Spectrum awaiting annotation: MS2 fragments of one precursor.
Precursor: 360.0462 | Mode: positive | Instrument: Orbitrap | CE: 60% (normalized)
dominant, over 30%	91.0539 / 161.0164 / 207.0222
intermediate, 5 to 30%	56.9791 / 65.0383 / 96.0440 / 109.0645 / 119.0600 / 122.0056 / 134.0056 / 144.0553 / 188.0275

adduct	[M+H]+
formula	C16H13N3O3S2
smiles	Cc1ccc(S(=O)(=O)NC(=O)c2csc(-c3ccccn3)n2)cc1
